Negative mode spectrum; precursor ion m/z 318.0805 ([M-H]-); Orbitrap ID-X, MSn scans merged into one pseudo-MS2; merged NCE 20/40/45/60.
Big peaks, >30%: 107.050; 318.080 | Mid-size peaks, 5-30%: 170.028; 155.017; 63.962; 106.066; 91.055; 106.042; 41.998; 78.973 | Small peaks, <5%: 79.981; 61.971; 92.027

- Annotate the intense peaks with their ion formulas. 170.028 C7H8NO2S-; 155.017 C7H7O2S-; 107.050 C7H7O-; 106.066 C7H8N-; 106.042 C7H6O-; 91.055 C7H7-; 63.962 O2S-; 41.998 CNO-
- m/z 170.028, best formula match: C7H8NO2S-
- What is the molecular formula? C16H17NO4S
- Moieties: amide, sulfonamide, benzene ring
- Resolved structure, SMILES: Cc1ccc(S(=O)(=O)NC(=O)COc2ccccc2C)cc1
- Best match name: 4-methyl-N-[(2-methylphenoxy)acetyl]benzenesulfonamide
